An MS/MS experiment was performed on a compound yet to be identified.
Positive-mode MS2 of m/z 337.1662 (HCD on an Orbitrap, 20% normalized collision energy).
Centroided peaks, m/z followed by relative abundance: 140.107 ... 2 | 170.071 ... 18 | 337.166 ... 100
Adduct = [M+H]+
Formula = C19H20N4O2
Smiles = CC(C)CN1CC(c2nc(-c3nccc4ccccc34)no2)CC1=O
